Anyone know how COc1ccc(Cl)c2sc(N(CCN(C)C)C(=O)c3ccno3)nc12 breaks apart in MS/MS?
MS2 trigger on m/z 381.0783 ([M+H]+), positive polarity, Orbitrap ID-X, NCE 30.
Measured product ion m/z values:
- 336.0197 | 724 [C14H11ClN3O3S+]
- 308.0250 | 480 [C13H11ClN3O2S+]
- 282.9931 | 193
- 264.9831 | 700 [C11H6ClN2O2S+]
- 72.0803 | 999 [C4H10N+]
- 70.0282 | 236 [C3H4NO+]
